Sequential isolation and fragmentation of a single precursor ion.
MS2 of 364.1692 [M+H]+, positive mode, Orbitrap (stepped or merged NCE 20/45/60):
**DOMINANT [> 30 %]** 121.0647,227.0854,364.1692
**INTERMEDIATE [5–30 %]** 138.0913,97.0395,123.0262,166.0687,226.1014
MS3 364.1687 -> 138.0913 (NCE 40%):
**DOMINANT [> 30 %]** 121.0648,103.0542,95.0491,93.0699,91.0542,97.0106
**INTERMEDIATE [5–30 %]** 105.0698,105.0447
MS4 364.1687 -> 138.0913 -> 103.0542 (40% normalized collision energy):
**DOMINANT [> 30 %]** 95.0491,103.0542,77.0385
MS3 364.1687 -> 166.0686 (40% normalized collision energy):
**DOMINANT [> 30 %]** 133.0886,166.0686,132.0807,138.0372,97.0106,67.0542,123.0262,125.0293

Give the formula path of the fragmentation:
C18H26N3O3S+ -(C10H14N2O2S)-> C8H12NO+ -(H5NO)-> C8H7+
C18H26N3O3S+ -(C9H14N2O3)-> C9H12NS+
{"formula": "C18H25N3O3S", "class": "Organoheterocyclic compounds / Biotin and derivatives", "smiles": "O=C(CCCCC1SCC2NC(=O)NC21)NCCc1ccc(O)cc1", "name": "Biotinyl tyramide"}
